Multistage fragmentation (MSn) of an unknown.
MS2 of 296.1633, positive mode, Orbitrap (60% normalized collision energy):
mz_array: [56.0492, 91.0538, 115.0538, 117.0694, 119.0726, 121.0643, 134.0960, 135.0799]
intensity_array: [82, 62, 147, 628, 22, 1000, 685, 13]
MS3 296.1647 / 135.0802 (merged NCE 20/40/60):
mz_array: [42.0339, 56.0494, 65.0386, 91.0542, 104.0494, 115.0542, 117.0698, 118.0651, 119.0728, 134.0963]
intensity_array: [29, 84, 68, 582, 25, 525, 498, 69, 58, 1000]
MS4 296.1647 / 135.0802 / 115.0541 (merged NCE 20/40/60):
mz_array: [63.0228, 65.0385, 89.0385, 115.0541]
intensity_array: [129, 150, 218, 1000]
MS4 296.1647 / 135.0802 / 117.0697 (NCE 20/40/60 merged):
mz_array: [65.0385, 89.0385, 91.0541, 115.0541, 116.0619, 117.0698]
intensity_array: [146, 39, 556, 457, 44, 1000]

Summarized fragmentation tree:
C19H22NO2+, minus C10H11NO gives C9H11O+, minus H4O gives C9H7+
C19H22NO2+, minus C10H11NO gives C9H11O+, minus H2O gives C9H9+
adduct	[M+H-H2O]+
formula	C19H23NO3
smiles	COc1ccc(CCC(=O)NCC(C)(O)c2ccccc2)cc1
